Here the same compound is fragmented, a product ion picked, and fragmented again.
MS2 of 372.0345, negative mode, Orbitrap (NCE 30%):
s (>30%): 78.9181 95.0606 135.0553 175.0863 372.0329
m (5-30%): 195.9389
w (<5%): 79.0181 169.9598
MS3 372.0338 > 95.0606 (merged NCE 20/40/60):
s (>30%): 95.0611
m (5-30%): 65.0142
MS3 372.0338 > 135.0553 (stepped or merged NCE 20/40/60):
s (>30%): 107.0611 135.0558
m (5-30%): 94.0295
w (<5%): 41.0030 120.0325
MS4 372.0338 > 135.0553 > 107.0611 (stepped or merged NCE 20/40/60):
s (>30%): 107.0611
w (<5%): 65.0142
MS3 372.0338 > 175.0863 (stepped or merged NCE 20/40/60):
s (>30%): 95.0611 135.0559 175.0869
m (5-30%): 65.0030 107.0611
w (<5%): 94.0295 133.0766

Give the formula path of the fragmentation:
C17H15BrN3O2- -(C12H8BrNO2)-> C5H7N2-
{"adduct": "[M-H]-", "formula": "C17H16BrN3O2", "smiles": "Cc1cc(C)n(Cc2ccc(C(=O)Nc3cccc(Br)c3)o2)n1"}
